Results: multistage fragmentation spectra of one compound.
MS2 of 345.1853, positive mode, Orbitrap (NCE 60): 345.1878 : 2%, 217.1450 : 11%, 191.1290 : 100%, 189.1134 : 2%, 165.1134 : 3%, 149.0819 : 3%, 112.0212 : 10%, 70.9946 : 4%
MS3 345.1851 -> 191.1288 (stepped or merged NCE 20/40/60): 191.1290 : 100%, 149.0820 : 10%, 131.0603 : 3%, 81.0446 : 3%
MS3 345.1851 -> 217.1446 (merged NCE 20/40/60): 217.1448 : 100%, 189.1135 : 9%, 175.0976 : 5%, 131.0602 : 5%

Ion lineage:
C17H25N6S+ -(C5H8N2S)-> C12H17N4+
{"adduct": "[M+H]+", "formula": "C17H24N6S", "smiles": "c1(N2CCN(c3cnsn3)CC2)nc(C(C)(C)C)nc2c1CCC2"}
